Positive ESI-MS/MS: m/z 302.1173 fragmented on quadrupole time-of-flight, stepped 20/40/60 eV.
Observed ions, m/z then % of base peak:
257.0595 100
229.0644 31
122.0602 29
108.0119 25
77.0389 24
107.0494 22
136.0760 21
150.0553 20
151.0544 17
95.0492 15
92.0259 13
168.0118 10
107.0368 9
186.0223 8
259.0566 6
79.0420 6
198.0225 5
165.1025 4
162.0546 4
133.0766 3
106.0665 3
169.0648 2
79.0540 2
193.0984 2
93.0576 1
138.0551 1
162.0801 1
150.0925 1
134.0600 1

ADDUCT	[M+H]+
FORMULA	C12H19N3O4S
SMILES	COc1cccc(NC(=O)CN(C)S(=O)(=O)N(C)C)c1
